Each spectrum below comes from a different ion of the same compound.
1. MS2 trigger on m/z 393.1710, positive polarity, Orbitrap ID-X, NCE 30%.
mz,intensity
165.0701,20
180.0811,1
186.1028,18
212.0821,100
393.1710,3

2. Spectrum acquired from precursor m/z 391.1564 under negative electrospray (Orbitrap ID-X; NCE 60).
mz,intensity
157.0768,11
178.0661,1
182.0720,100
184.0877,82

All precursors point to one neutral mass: 392.1637 from 393.1710 as [M+H]+, 392.1637 from 391.1564 as [M-H]-.
Q: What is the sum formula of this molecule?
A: C25H20N4O
Q: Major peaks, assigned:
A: from the [M-H]- precursor, 184.0877 C11H10N3-; 182.0720 C11H8N3-; 157.0768 C10H9N2-
Q: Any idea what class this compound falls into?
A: Benzenoids > Fluorenes
Q: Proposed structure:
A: Cc1ncc(NC(=O)NC2c3ccccc3-c3ccccc32)c(-c2ccccc2)n1
Q: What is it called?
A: TrkA-IN-1
